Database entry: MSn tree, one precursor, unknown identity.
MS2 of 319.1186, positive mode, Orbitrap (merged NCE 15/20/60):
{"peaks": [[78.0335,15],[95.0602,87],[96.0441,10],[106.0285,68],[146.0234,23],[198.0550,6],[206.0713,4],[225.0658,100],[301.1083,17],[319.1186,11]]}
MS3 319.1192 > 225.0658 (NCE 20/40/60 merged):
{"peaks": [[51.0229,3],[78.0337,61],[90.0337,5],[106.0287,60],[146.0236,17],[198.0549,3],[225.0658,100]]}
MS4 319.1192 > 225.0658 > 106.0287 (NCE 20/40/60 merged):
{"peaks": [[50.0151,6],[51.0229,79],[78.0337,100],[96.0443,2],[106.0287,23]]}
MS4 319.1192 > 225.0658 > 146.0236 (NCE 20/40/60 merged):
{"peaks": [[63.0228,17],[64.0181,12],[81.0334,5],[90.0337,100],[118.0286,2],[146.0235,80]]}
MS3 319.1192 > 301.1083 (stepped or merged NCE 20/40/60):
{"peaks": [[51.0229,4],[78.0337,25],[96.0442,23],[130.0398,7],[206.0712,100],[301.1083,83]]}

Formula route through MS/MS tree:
C18H15N4O2+ -(C5H6N2)-> C13H9N2O2+ -(C7H5NO)-> C6H4NO+
C18H15N4O2+ -(C5H6N2)-> C13H9N2O2+ -(C5H5N)-> C8H4NO2+
C18H15N4O2+ -(H2O)-> C18H13N4O+
1. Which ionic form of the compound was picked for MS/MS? [M+H]+
2. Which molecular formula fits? C18H14N4O2
3. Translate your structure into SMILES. O=C(Nc1ccccc1C(=O)Nc1ccccn1)c1cccnc1
4. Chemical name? N-{2-[(2-pyridinylamino)carbonyl]phenyl}nicotinamide
